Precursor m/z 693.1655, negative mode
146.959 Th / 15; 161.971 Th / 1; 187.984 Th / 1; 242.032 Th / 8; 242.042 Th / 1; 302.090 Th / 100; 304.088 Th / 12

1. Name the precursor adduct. [2M-H]-
2. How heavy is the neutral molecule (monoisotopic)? 347.0861
3. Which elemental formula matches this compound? C14H21NO5S2
4. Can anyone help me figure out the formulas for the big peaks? 302.090 C13H20NO3S2-; 242.032 C10H12NO2S2-; 146.959 C4H3O2S2-
5. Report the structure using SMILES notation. c1c(S(=O)(=O)N2CCC(OC(C)C)CC2C)csc1C(=O)O
6. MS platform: Bruker timsTOF Pro 2
7. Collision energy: 60 eV
8. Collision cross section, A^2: 247.1
